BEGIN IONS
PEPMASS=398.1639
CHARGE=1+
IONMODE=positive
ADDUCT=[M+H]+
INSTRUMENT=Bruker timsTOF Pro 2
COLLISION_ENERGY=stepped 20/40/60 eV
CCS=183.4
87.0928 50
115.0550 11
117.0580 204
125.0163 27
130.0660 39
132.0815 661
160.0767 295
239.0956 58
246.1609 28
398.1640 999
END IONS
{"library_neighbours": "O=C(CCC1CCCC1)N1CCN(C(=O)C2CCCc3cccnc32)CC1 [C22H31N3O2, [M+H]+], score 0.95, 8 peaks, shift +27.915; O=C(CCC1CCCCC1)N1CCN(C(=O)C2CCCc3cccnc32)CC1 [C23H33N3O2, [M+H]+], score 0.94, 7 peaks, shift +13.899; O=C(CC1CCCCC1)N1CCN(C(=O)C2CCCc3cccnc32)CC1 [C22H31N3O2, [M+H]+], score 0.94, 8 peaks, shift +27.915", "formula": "C22H24ClN3O2", "rdbe": "12", "smiles": "O=C(Cc1ccccc1Cl)N1CCN(C(=O)C2CCCc3cccnc32)CC1", "name": "2-(2-chlorophenyl)-1-[4-(5,6,7,8-tetrahydroquinoline-8-carbonyl)piperazin-1-yl]ethan-1-one"}
